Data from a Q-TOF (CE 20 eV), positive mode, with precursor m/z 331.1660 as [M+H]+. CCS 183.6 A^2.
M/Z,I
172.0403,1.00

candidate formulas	C12H28Cl2N4O2 (-0.6 ppm), C14H29F2O2PS (-2.0 ppm), C18H22N2O4 (+2.3 ppm), C8H21ClF2N10 (-6.1 ppm), C13H28FO6P (-6.1 ppm); 48 CHNOPSFCl formulas within 10 ppm
formula	C18H22N2O4
smiles	CC(C)CC(CNC(=O)c1cccc(-c2cnco2)c1)CC(=O)O
